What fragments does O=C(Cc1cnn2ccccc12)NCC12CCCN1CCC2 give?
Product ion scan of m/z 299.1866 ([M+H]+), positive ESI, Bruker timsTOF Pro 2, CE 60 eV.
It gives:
124.1129:100 131.0613:70 96.0814:65 104.0502:41 110.0971:19 78.0345:11 82.0656:7 122.0974:6
